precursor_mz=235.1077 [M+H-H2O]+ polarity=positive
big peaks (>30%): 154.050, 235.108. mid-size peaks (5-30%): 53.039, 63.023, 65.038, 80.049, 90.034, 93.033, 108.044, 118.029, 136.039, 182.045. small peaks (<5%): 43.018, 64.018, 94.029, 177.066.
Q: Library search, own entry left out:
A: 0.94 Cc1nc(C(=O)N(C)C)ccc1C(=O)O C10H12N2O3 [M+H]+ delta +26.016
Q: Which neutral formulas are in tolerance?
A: C12H16N2O4 (-0.1 ppm), C10H18F2N2OS (+0.8 ppm), C12H22ClFS (-1.9 ppm), C7H17ClN6O2 (+3.3 ppm), C9H17FN2O5 (-4.6 ppm)
Q: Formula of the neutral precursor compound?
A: C12H16N2O4
Q: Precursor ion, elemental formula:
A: C12H15N2O3+
Q: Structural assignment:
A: Cc1nc(C(=O)N(C)CC(C)O)ccc1C(=O)O
Q: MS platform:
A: Orbitrap ID-X, MSn scans merged into one pseudo-MS2
Q: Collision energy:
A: merged NCE 20/40/45/60
